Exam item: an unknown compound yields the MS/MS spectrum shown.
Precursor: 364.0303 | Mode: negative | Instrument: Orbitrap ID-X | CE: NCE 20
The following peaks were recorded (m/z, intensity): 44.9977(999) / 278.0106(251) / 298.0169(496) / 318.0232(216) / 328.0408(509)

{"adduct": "[M+HCOO]-", "formula": "C13H12F3NOS2", "groups": "amide, thiophene, trifluoromethyl", "smiles": "c1(-c2csc(CNC(=O)CCC(F)(F)F)c2)ccsc1"}
